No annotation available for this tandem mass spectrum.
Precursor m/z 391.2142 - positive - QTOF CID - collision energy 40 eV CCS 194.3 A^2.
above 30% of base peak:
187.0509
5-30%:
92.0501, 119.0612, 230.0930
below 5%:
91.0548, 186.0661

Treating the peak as [M+H]+ leaves a neutral of 391.2142 - 1.0073 = 390.2069 Da.
10 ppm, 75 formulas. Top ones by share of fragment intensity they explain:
C20H27FN4O3 +0.5 ppm, 100%
C16H26N10S +1.7 ppm, 100%
C23H26N4O2 +3.5 ppm, 100%
On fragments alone C23H26N4O2 and C16H26N10S are a draw. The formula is C23H26N4O2 (+3.5 ppm, RDBE 13).
Interpreting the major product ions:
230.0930 C12H12N3O2+, loss of C11H15N
187.0509 C10H7N2O2+, loss of C13H20N2
119.0612 C7H7N2+, loss of C16H20N2O2
92.0501 C6H6N+, loss of C17H21N3O2
Each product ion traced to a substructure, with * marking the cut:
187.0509 *C(=O)c1cnc2cc(C)ccn2c1=O
The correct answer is 3-(4-benzyl-7-methyl-1,4-diazepane-1-carbonyl)-8-methyl-4H-pyrido[1,2-a]pyrimidin-4-one, C23H26N4O2, SMILES Cc1ccn2c(=O)c(C(=O)N3CCN(Cc4ccccc4)CCC3C)cnc2c1.
